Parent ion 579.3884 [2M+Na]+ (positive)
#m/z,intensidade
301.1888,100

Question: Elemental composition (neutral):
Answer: C16H26N2O2
Question: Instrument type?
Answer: Bruker timsTOF Pro 2
Question: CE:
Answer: 40 eV
Question: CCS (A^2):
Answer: 230.9
